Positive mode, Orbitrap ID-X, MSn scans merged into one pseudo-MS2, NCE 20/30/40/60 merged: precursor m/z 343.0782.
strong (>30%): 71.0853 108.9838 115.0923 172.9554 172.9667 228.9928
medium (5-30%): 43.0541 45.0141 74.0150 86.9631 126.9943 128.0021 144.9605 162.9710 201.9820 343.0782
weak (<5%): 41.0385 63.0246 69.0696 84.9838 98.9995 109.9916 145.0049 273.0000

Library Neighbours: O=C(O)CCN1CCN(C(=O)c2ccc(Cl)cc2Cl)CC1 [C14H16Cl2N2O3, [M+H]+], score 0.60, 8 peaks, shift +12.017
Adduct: [M+H-H2O]+
Neutral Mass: 360.0815
Formula: C14H19BCl2N2O4
Class: Benzene and substituted derivatives / Benzoic acids and derivatives
Smiles: CC(C)CC(NC(=O)CNC(=O)c1cc(Cl)ccc1Cl)B(O)O
Name: Ixazomib
